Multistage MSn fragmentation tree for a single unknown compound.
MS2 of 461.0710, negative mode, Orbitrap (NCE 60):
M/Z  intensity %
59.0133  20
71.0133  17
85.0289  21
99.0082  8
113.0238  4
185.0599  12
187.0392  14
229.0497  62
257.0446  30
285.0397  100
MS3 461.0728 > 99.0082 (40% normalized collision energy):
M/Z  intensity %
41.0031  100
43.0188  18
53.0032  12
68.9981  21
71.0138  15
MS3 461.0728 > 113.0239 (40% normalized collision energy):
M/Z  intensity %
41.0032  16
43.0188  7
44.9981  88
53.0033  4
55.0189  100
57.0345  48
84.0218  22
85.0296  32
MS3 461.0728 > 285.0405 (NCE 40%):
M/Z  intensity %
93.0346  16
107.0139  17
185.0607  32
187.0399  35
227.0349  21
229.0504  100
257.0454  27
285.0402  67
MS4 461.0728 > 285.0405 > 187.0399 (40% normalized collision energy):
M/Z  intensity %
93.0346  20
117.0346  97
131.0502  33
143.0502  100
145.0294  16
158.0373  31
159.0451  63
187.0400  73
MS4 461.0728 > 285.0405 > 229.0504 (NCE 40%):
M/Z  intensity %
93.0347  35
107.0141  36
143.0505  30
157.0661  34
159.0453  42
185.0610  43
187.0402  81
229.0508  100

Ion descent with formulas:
C21H17O12- -(C17H14O9)-> C4H3O3-
C21H17O12- -(C16H12O9)-> C5H5O3-
C21H17O12- -(C6H8O6)-> C15H9O6- -(C2O2)-> C13H9O4-
1. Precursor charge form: [M-H]-
2. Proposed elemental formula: C21H18O12
3. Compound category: Phenylpropanoids and polyketides > Flavonoids
4. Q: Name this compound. Kaempferol 3-O-glucuronide
5. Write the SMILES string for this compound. O=C(O)C1OC(Oc2c(-c3ccc(O)cc3)oc3cc(O)cc(O)c3c2=O)C(O)C(O)C1O
